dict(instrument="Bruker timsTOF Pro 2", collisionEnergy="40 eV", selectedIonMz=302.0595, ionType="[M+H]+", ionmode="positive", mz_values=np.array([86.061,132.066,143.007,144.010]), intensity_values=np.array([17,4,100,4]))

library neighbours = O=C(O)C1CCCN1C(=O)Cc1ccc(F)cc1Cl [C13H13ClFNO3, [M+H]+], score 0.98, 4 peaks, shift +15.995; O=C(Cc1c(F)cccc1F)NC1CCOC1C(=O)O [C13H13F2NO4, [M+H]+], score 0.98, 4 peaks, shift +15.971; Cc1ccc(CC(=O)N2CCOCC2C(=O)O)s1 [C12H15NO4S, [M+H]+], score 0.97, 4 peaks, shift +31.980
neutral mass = 301.0517
formula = C13H13ClFNO4
name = 4-[2-(2-chloro-6-fluorophenyl)acetyl]morpholine-2-carboxylic acid
smiles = O=C(O)C1CN(C(=O)Cc2c(F)cccc2Cl)CCO1
